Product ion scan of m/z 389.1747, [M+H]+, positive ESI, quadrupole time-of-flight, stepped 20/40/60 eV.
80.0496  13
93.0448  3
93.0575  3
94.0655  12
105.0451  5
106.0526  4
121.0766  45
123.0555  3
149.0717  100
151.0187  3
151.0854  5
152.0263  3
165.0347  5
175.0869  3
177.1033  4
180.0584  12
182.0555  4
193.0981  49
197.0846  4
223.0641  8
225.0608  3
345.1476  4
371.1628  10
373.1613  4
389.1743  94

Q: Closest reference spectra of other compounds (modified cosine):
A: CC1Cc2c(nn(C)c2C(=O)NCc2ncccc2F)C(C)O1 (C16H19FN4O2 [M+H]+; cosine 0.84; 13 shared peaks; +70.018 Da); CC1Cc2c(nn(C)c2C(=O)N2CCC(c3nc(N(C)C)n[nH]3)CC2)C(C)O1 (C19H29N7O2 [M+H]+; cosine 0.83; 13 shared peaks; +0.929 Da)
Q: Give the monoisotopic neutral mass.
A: 388.1666
Q: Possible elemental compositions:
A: C13H25ClN10S (+0.3 ppm), C16H26FN4O4P (-0.4 ppm), C20H25ClN4O2 (+2.1 ppm); 107 CHNOPSFCl formulas within 10 ppm
Q: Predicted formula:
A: C20H25ClN4O2
Q: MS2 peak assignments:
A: 180.0584 C10H11ClN+; 149.0717 C8H9N2O+; 121.0766 C7H9N2+; 94.0655 C6H8N+; 80.0496 C5H6N+
Q: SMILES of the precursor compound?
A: CC1Cc2c(nn(C)c2C(=O)N2CCC(c3ccc(Cl)cn3)CC2)C(C)O1
